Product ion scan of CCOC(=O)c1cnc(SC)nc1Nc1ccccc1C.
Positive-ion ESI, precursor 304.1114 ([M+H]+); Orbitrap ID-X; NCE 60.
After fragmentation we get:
74.0058 29
91.0541 35 C7H7+
115.0541 66
130.0650 170
140.0493 36
142.0650 165
144.0443 52
156.0680 88
157.0759 116
158.0599 166
159.0915 58
184.0632 36
184.0867 28 C11H10N3+
185.0708 999
203.0814 105
210.0661 32 C12H8N3O+
225.0896 67
232.0902 27 C12H14N3S+
258.0693 161 C13H12N3OS+
